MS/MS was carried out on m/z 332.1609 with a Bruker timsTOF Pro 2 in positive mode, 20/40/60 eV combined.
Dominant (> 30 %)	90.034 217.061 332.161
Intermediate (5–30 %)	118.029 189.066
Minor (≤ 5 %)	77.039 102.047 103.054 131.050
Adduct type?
[M+H]+
Molecular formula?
C17H21N3O4
Inferred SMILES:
COCc1nnc(-c2cccc(C(=O)N3CCOCC(C)C3)c2)o1
